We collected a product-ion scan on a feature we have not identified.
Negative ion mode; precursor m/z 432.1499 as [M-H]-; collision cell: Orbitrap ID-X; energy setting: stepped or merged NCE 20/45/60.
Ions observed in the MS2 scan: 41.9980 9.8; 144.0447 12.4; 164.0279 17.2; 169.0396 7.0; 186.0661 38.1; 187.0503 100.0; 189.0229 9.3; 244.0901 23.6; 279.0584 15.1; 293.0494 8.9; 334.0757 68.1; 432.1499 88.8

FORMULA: C23H23N5O2S
SMILES: CC(C)(C)CC(=O)Nc1cc(-c2cccs2)nn1-c1nc(=O)cc(-c2ccccc2)[nH]1
